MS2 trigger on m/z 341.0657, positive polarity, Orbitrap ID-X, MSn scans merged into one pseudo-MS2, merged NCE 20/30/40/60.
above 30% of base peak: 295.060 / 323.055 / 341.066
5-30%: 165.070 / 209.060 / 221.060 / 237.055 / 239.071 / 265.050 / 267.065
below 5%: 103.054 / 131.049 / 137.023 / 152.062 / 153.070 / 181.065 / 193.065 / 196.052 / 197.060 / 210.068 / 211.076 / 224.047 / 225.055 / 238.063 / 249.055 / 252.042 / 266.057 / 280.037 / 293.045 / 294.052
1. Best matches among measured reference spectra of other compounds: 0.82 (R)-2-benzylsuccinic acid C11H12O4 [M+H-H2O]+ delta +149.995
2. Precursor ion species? [M+H]+
3. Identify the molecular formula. C18H12O7
4. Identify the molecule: Austocystin I
5. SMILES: COc1c2c(cc3oc4cccc(O)c4c(=O)c13)OC1OC=CC21O
